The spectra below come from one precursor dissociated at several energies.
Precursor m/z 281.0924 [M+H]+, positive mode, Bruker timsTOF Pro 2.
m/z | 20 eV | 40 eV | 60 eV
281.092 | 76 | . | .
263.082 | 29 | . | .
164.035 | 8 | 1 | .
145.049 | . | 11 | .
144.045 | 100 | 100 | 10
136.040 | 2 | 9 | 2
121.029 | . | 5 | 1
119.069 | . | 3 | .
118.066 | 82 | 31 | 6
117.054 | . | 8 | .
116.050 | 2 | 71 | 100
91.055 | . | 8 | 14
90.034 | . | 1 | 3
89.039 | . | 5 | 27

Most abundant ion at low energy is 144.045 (C9H6NO+); at high energy it is 116.050 (C8H6N+).
FRAGMENTS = 263.082 C16H11N2O2+; 144.045 C9H6NO+; 118.066 C8H8N+; 116.050 C8H6N+; 89.039 C7H5+
FORMULA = C16H12N2O3
SMILES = c1ccc(NC(=O)c2ccc3[nH]ccc3c2)cc1C(=O)O
NAME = 3-(1H-indole-5-amido)benzoic acid
